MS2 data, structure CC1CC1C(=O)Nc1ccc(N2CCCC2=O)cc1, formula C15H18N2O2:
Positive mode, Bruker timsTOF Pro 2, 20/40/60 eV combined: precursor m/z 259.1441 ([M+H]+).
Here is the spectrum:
#                      m/z                    relative abundance (%)
--------------------------------------------------------------------
1                      69.034                 3
2                      83.049                 14
3                      92.049                 2
4                      107.061                7
5                      121.077                6
6                      132.081                3
7                      159.092                2
8                      175.087                41
9                      177.103                26
10                     203.082                5
11                     241.135                3
12                     259.145                100
Collision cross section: 167.8
